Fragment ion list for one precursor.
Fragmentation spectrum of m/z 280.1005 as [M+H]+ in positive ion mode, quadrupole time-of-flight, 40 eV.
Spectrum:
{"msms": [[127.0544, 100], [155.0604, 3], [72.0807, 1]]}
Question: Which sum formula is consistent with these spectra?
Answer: C14H17NO3S
Question: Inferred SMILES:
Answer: CCC(CO)NS(=O)(=O)c1ccc2ccccc2c1
